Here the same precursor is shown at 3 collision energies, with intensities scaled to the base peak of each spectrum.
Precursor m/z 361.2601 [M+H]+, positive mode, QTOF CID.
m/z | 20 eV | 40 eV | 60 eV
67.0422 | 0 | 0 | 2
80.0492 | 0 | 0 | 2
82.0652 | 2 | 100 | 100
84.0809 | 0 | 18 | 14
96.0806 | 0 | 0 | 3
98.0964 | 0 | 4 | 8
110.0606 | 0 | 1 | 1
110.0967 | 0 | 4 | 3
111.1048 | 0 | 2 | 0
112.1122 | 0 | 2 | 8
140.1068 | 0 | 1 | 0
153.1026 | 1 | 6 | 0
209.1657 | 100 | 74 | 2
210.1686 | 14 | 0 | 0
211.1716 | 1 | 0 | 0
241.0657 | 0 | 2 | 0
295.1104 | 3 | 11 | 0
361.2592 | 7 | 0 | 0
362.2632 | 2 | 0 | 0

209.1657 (C12H21N2O+) rules the low-energy spectrum, and 82.0652 (C5H8N+) rules the high-energy one.
1. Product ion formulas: 209.1657 C12H21N2O+; 84.0809 C5H10N+; 82.0652 C5H8N+
2. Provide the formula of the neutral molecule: C20H32N4O2
3. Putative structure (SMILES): CC1CCCN(C(=O)CN2CCC(Oc3ccnc(CN(C)C)c3)C2)C1
